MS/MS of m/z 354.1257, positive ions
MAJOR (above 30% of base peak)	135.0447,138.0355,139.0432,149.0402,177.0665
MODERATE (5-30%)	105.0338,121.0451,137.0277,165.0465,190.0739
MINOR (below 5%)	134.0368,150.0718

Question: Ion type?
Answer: [M+H]+
Question: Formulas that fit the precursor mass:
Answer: C14H19F4N3OS (-0.2 ppm), C19H16FN3O3 (+2.4 ppm), C11H21ClFN7OS (-4.7 ppm), C14H22F3N3S2 (-6.5 ppm); 85 CHNOPSFCl formulas within 10 ppm
Question: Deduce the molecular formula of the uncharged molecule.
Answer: C19H16FN3O3
Question: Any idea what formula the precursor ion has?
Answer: C19H17FN3O3+
Question: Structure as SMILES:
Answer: N(Cc1nnc(-c2ccccc2OC)o1)c1cc(F)ccc1OCC#C
Question: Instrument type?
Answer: Bruker timsTOF Pro 2
Question: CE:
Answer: 40 eV
Question: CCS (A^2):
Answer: 181.9
